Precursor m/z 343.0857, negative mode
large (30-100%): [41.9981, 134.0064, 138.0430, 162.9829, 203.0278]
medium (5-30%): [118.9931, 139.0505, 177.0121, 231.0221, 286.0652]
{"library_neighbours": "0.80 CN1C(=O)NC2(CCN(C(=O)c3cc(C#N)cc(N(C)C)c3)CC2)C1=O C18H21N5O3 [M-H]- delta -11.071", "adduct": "[M-H]-", "formula": "C16H16N4O3S", "smiles": "CN1C(=O)NC2(CCN(C(=O)c3ccc4ncsc4c3)CC2)C1=O", "instrument": "Orbitrap ID-X", "collision_energy": "45% (normalized)"}
